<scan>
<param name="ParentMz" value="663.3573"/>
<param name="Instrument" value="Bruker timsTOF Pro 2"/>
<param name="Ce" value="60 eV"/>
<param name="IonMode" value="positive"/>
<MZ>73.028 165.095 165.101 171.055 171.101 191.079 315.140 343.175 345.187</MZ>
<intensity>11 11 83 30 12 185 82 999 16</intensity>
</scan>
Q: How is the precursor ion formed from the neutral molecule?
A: [2M+Na]+
Q: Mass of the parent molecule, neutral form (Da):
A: 320.1848
Q: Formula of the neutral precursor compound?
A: C16H24N4O3
Q: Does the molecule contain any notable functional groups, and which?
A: amide, urea, pyridine, pyrrolidine
Q: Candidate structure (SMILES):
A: CCOc1ncccc1CNC(=O)NCCC(=O)N1CCCC1
